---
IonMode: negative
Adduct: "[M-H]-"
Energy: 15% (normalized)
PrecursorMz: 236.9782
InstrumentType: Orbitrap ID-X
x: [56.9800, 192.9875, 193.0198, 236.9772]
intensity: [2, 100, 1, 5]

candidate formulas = C11H7ClO2S (-0.2 ppm), C9F6O (+0.6 ppm), C9HClF2N4 (-1.3 ppm), C9H3FN2O3S (+2.7 ppm); 12 CHNOPSFCl formulas within 5 ppm
formula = C11H7ClO2S
neutral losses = CO2 (carbon dioxide) to 192.9875
smiles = O=C(O)c1ccc(-c2ccc(Cl)cc2)s1
